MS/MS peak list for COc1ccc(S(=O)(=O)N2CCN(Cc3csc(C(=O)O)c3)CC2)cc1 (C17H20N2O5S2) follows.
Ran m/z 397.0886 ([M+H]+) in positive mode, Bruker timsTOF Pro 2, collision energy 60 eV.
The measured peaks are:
n	mz	rel. int.	ion
1	97.011	20	C5H5S+
2	122.991	7	C6H3OS+
3	141.001	100	C6H5O2S+
4	184.043	4	C8H10NO2S+
Ion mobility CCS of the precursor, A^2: 192.7
